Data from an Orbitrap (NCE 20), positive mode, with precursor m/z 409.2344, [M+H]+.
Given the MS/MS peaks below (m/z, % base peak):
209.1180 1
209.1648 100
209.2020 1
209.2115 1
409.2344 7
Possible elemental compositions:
C22H28N6O2 (-0.6 ppm), C24H31F3O2 (-1.2 ppm), C17H31F3N6S (-2.9 ppm), C21H41ClOS2 (-3.9 ppm); 39 CHNOPSFCl formulas within 5 ppm
Elemental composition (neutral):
C22H28N6O2
Functional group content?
amide, tertiary amine, benzene ring, piperidine, pyrimidine
Identify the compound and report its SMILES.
Cn1c(=O)c2ccccc2n2c(CN3CCC(C(=O)N4CCCCC4)CC3)nnc12
